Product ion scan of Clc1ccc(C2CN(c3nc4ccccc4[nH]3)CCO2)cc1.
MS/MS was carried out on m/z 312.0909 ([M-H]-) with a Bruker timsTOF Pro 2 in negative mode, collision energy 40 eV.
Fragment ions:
Short (<5%): 142.041, 156.056, 282.080. Medium (5-30%): 117.046, 131.051, 132.057, 133.042, 146.072, 153.011, 157.064, 172.088, 231.080, 266.049, 268.065, 294.082. Tall (>30%): 158.072.
